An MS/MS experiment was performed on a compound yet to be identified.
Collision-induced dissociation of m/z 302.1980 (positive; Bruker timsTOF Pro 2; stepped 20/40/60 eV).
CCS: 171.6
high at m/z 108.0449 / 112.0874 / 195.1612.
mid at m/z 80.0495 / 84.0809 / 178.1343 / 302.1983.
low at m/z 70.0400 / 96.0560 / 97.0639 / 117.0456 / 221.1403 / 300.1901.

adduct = [M+H]+
formula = C16H23N5O
smiles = Cc1[nH]ccc1C(=O)N1CCCCC1c1n[nH]c(C(C)C)n1
